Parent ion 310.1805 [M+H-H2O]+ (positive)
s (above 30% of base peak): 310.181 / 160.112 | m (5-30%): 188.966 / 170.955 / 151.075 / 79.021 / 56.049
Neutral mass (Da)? 327.1834
What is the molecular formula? C20H25NO3
What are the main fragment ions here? 160.112 C11H14N+; 151.075 C9H11O2+; 56.049 C3H6N+
Chemotaxonomic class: Piperidines / Phenylpiperidines
Connectivity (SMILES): CC(C(O)c1ccc(O)cc1)N1CCC(O)(c2ccccc2)CC1
Compound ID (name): Traxoprodil
Instrument: Orbitrap ID-X
Which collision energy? NCE 20%
